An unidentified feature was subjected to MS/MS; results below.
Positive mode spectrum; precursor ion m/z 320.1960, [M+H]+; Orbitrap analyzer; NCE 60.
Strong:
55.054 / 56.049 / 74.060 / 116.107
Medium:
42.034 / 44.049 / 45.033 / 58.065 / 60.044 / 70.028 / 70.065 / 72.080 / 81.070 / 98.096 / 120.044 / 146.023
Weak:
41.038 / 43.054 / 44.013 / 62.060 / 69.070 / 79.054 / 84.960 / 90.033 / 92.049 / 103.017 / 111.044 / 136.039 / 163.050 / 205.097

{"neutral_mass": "319.1896", "precursor_ion": "C17H26N3O3+", "fragments": "146.023 C8H4NO2+; 116.107 C6H14NO+; 74.060 C3H8NO+; 56.049 C3H6N+; 55.054 C4H7+", "formula": "C17H25N3O3", "rdbe": "7", "groups": "amide, urea, benzene ring", "smiles": "C1OCCN(C(=O)Nc2cccc(C(=O)NCCC)c2)CC1C"}
